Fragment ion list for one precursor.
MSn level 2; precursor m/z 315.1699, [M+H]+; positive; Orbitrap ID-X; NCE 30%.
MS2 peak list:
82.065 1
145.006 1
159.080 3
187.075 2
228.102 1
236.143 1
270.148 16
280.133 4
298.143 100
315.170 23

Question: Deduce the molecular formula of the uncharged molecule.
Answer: C18H22N2O3
Question: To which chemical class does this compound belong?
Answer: Phenylpropanoids and polyketides / Coumarins and derivatives
Question: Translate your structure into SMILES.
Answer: Cc1ccc2c(CN3CCC(C(N)=O)CC3)cc(=O)oc2c1C
